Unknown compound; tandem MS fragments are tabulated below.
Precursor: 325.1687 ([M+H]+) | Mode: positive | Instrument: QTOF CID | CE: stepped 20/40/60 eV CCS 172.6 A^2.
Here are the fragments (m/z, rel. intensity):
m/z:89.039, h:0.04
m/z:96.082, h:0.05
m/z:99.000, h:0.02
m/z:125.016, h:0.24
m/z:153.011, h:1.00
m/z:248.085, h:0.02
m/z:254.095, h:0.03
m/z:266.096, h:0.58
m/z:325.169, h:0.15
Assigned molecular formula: C17H25ClN2O2. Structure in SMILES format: Cc1ccc(C(=O)N2CCC(CO)(NC(C)C)CC2)c(Cl)c1.
